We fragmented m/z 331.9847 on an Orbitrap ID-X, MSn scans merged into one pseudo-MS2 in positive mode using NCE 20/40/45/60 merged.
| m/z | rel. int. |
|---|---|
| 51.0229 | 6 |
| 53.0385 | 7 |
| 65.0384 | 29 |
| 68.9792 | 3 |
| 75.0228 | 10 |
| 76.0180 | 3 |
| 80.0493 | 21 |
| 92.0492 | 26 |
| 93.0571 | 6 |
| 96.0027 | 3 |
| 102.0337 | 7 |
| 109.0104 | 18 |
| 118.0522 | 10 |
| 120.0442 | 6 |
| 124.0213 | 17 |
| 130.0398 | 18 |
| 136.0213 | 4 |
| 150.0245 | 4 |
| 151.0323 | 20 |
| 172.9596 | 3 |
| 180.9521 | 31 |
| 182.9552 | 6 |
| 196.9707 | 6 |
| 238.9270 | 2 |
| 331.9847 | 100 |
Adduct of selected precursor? [M+H]+. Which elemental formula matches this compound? C14H10BrN3S. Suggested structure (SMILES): Brc1ccc(-c2nnc(Nc3ccccc3)s2)cc1.
